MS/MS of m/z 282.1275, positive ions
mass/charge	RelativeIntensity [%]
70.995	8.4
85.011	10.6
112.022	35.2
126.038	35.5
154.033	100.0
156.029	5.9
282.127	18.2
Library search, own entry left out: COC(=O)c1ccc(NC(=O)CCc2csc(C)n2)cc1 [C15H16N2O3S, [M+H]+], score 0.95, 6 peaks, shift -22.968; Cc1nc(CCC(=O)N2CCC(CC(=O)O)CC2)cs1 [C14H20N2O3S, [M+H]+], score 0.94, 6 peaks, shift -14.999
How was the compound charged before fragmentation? [M+H]+
Chemical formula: C13H19N3O2S
Formula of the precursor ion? C13H20N3O2S+
SMILES: CC(=O)N1CCN(C(=O)CCc2csc(C)n2)CC1
Instrument: Bruker timsTOF Pro 2
Collision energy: 20/40/60 eV combined
CCS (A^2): 162.3
